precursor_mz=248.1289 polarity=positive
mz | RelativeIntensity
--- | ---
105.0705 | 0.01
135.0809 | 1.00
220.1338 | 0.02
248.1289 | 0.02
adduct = [M+H-NH3]+
candidate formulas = C14H20N2O3 (+3.0 ppm), C7H17FN8O2 (+8.8 ppm), C11H24N2O3S (-9.8 ppm); 13 CHNOPSFCl formulas within 10 ppm
formula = C14H20N2O3
smiles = CCN(CC(N)=O)C(=O)C(C)c1ccc(OC)cc1
instrument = Bruker timsTOF Pro 2
collision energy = 20 eV
